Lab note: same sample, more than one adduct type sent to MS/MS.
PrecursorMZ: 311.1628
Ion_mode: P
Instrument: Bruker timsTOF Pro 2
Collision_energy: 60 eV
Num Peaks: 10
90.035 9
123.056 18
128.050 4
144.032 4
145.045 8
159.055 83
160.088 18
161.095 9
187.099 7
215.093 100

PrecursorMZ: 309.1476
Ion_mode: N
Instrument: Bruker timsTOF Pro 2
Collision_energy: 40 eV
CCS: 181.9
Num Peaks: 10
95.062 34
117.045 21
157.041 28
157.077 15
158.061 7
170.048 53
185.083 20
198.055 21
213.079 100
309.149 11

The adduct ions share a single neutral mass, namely 310.1555 from 311.1628 as [M+H]+, 310.1549 from 309.1476 as [M-H]-.
{"formula": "C16H18N6O", "fragments": "from the [M+H]+ precursor, 215.093 C11H11N4O+, 187.099 C10H11N4+, 160.088 C9H10N3+, 123.056 C6H7N2O+, 90.035 C6H4N+", "smiles": "Cc1cc(C(=O)Nc2cccc(-c3nnc(C)n3C)c2)n(C)n1", "name": "N-[3-(4,5-dimethyl-4H-1,2,4-triazol-3-yl)phenyl]-1,3-dimethyl-1H-pyrazole-5-carboxamide"}
